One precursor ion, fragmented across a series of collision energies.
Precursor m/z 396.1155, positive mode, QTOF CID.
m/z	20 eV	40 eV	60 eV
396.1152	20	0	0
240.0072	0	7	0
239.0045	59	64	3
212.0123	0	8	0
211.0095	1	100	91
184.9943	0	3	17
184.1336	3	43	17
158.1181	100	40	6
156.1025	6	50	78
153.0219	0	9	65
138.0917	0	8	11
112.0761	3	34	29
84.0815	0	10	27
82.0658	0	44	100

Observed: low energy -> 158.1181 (C8H16NO2+) base peak; high energy -> 82.0658 (C5H8N+) base peak.
Adduct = [M+H]+
Fragments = 239.0045 C10H8ClN2OS+; 211.0095 C9H8ClN2S+; 184.9943 C7H6ClN2S+; 184.1336 C10H18NO2+; 158.1181 C8H16NO2+; 156.1025 C8H14NO2+; 153.0219 C7H6ClN2+; 138.0917 C8H12NO+
Formula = C18H22ClN3O3S
Smiles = CCOC(=O)C1CCN(C(=O)C(C)Sc2nc3ccc(Cl)cc3[nH]2)CC1
